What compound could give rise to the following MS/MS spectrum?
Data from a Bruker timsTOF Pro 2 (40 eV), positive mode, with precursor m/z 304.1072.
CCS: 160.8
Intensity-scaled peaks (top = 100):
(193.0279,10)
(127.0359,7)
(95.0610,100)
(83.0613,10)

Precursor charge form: [M+H]+. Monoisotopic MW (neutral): 303.0995. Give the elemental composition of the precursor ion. C13H14F4N3O+. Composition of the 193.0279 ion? C8H5F4O+. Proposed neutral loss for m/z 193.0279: C5H9N3. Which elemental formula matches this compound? C13H13F4N3O. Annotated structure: Cn1nccc1CNCc1c(F)cccc1OC(F)(F)F. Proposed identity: {[2-fluoro-6-(trifluoromethoxy)phenyl]methyl}[(1-methyl-1H-pyrazol-5-yl)methyl]amine.
